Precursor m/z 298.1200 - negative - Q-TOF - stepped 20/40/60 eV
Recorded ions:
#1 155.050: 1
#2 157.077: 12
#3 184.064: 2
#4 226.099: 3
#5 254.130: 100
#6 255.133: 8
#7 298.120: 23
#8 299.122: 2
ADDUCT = [M-H]-
NEUTRAL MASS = 299.1270
PRECURSOR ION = C16H16N3O3-
FRAGMENTS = 254.130 C15H16N3O-, 226.099 C13H12N3O-, 157.077 C10H9N2-
NEUTRAL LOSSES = CO2 (carbon dioxide) to 254.130
FORMULA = C16H17N3O3
RDBE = 10
GROUPS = carboxylic acid, amide, benzene ring, pyrrolidine, pyrazole
SMILES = Cc1ccc(-c2cc(C(=O)N3CCCC3C(=O)O)[nH]n2)cc1
